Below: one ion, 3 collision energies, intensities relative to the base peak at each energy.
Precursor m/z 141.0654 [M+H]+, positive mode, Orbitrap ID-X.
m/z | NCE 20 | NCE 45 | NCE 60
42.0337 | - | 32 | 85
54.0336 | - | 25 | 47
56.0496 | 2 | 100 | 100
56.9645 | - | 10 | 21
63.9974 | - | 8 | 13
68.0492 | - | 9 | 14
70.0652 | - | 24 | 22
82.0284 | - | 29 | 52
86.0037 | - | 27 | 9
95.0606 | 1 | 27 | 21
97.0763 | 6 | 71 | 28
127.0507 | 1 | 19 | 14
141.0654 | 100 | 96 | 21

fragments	127.0507 C5H7N2O2+, 97.0763 C5H9N2+, 95.0606 C5H7N2+
formula	C6H8N2O2
smiles	Cc1ncn(C)c1C(=O)O
name	1,4-Dimethyl-1H-imidazole-5-carboxylic acid
